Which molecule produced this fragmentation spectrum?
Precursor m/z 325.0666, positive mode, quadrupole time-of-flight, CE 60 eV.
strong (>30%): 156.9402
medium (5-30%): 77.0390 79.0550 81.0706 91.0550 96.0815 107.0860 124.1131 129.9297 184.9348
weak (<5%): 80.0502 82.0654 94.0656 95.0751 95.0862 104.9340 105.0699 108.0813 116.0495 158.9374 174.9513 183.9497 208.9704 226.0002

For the [M+H]+ case the neutral comes to 325.0666 - 1.0073 = 324.0593 Da.
Elemental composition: C13H17BrN4O, +2.3 ppm, RDBE 7.
Peak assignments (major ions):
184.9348 C5H2BrN2O+, loss of C8H16N2
156.9402 C4H2BrN2+, loss of C9H16N2O
124.1131 C8H14N+, loss of C5H4BrN3O
107.0860 C8H11+, loss of C5H7BrN4O
96.0815 C6H10N+, loss of C7H8BrN3O
91.0550 C7H7+, loss of C6H11BrN4O
81.0706 C6H9+, loss of C7H9BrN4O
79.0550 C6H7+, loss of C7H11BrN4O
77.0390 C6H5+, loss of C7H13BrN4O
Here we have N-{1-aminospiro[2.5]octan-6-yl}-5-bromopyrimidine-2-carboxamide, C13H17BrN4O, whose SMILES is NC1CC12CCC(NC(=O)c1ncc(Br)cn1)CC2.
